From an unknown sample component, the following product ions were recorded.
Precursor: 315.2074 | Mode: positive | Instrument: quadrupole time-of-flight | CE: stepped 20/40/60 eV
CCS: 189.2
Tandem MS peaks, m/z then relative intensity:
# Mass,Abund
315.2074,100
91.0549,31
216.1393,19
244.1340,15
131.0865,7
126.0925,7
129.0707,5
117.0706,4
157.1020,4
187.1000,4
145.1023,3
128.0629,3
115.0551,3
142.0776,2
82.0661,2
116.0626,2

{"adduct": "[M+H]+", "formula": "C19H26N2O2", "smiles": "O=C(c1ccc(CN2CCCC2)cc1)N1CCOCC1C1CC1"}
